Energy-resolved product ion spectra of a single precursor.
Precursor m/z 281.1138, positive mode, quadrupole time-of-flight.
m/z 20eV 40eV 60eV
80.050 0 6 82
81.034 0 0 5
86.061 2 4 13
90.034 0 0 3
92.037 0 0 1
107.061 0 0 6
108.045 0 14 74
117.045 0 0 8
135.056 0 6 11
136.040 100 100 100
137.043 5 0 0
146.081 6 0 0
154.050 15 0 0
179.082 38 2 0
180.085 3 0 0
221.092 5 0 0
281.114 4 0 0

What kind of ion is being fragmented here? [M+H]+. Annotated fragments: 179.082 C9H11N2O2+; 154.050 C7H8NO3+; 136.040 C7H6NO2+; 135.056 C7H7N2O+; 108.045 C6H6NO+; 86.061 C4H8NO+; 80.050 C5H6N+. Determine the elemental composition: C13H16N2O5. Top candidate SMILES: Cc1ccc(C(=O)N2CCOCC2CC(=O)O)c(=O)[nH]1.
